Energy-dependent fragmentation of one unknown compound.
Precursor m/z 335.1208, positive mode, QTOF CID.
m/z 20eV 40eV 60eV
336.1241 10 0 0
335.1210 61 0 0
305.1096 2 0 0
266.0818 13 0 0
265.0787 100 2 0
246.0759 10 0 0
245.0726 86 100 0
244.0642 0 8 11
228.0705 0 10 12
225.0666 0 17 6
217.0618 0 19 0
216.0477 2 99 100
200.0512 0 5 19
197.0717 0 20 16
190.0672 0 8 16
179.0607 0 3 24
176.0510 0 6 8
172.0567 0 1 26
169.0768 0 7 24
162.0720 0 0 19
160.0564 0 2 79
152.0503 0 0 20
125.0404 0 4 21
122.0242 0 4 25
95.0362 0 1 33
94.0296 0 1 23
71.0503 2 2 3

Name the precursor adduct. [M+H]+. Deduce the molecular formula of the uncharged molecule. C17H16F2N2O3. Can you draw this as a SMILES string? c1cnc(OC2CCOC2)cc1C(=O)Nc1cccc(C(F)F)c1.
